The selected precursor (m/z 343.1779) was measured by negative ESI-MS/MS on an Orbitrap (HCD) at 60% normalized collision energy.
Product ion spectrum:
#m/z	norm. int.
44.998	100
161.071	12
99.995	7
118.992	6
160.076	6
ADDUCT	[M+HCOO]-
NEUTRAL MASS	298.1794
FORMULA	C17H22N4O
PRECURSOR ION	C18H23N4O3-
GROUPS	amide, secondary amine, benzene ring, imidazole
SMILES	c1(NC(C)=O)cccc(C(C)NCc2cnc3n2CCC3)c1
